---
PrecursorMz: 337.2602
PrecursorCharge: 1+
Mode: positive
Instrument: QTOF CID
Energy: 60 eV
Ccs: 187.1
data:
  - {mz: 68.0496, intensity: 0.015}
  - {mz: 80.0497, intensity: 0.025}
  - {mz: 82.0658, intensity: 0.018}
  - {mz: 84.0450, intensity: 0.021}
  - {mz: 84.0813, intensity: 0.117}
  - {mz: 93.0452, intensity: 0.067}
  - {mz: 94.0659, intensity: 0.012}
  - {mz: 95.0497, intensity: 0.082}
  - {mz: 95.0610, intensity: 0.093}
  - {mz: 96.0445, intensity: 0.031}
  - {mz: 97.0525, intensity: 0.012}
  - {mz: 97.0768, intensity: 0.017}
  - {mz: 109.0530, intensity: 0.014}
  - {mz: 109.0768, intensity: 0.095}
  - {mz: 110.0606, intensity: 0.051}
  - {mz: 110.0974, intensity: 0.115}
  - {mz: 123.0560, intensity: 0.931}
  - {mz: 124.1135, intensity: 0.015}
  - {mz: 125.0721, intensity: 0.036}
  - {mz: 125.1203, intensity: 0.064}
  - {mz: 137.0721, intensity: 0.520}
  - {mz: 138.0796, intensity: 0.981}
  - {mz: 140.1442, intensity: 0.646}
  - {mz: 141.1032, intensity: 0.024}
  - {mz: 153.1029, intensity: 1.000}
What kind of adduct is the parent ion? [M+H]+
Computed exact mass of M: 336.2525
Note: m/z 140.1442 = C9H18N+
Substructure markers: 84.0813 = tetrahydropyridinium (piperidine type)
Which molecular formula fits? C18H32N4O2
Suggested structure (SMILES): CCc1nn(C)c(OC)c1CNC(=O)C(C(C)C)N1CCCCC1
Molecule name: N-[(3-ethyl-5-methoxy-1-methyl-1H-pyrazol-4-yl)methyl]-3-methyl-2-(piperidin-1-yl)butanamide
